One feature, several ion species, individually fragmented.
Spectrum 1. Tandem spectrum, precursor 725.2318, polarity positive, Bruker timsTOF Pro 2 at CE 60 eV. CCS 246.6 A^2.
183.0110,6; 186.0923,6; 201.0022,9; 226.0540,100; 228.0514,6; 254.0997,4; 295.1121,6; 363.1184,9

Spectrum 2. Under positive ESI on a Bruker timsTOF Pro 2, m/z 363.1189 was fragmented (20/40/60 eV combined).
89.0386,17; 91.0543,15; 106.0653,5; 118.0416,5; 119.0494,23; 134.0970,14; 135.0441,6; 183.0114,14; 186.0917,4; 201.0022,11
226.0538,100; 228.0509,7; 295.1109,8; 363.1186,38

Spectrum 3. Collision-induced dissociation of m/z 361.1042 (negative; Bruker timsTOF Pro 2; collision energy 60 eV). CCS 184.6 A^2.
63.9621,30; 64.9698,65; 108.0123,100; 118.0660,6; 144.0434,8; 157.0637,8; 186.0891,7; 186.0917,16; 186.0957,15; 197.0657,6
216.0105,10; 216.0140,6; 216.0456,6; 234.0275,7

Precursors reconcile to 362.1123 from 725.2318 as [2M+H]+; 362.1116 from 363.1189 as [M+H]+; 362.1115 from 361.1042 as [M-H]-.
Which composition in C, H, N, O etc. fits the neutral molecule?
C15H20F2N2O4S
Main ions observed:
from the [M+H]+ precursor, 183.0114 C8H7O3S+, 134.0970 C9H12N+, 119.0494 C8H7O+, 91.0543 C7H7+, 89.0386 C7H5+
Deduced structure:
CCNS(=O)(=O)c1ccc(C)c(C(=O)N2CCC(OC(F)F)C2)c1
